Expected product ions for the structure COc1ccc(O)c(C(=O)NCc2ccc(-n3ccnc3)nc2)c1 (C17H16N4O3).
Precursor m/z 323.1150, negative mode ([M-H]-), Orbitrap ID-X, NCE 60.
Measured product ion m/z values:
41.998: 100
108.021: 67
118.029: 39
136.016: 28
146.024: 40
261.077: 46
289.073: 31
291.088: 32
